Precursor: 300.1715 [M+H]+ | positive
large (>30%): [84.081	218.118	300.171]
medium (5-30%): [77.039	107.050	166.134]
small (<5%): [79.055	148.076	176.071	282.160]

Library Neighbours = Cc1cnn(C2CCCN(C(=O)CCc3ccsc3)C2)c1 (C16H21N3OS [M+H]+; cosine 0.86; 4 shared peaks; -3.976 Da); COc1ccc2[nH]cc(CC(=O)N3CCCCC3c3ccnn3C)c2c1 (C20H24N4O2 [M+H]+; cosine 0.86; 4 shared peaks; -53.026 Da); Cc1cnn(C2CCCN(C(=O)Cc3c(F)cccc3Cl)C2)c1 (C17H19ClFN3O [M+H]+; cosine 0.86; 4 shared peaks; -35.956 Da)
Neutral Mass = 299.1634
Formula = C17H21N3O2
Groups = amide; phenol; benzene ring; piperidine; pyrazole
Smiles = Cc1cnn(C2CCCN(C(=O)Cc3cccc(O)c3)C2)c1
Name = 2-(3-hydroxyphenyl)-1-[3-(4-methyl-1H-pyrazol-1-yl)piperidin-1-yl]ethan-1-one
Instrument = Bruker timsTOF Pro 2
Collision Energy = stepped 20/40/60 eV
Ccs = 164.7
